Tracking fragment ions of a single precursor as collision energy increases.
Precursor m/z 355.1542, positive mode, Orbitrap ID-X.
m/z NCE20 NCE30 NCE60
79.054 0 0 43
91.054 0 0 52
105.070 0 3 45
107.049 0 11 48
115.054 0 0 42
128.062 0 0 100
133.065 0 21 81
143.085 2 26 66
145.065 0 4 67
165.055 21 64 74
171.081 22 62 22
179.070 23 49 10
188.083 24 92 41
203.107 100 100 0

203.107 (C13H15O2+) is most intense at low collision energy but is overtaken by 128.062 (C10H8+) at high collision energy.
- State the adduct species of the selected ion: [M+H]+
- Fragment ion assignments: 203.107 C13H15O2+; 188.083 C12H12O2+; 179.070 C10H11O3+; 171.081 C12H11O+; 165.055 C9H9O3+; 145.065 C10H9O+; 143.085 C11H11+; 133.065 C9H9O+
- Give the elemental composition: C21H22O5
- SMILES: CC=Cc1cc(OC)c2c(c1)C(C)C(c1cc(OC)c3c(c1)OCO3)O2
